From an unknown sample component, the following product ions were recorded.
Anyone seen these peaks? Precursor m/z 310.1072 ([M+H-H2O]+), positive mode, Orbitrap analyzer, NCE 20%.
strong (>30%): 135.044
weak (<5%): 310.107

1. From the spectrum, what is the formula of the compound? C18H17NO5
2. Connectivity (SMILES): c1(C(=O)NCC(O)(c2ccoc2)c2ccco2)ccc(OC)cc1
